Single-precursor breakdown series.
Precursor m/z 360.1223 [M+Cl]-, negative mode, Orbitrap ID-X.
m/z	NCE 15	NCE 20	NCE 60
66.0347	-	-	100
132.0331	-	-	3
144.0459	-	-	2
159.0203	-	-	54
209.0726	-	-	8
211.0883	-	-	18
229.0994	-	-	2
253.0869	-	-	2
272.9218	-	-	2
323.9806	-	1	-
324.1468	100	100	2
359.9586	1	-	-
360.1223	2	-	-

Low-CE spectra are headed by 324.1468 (C17H18N5O2-); high-CE spectra are headed by 66.0347 (C4H4N-).
Fragments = 324.1468 C17H18N5O2-, 66.0347 C4H4N-
Formula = C17H19N5O2
Smiles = CC(C)n1nnc2ccc(NC(=O)CCn3cccc3)cc2c1=O
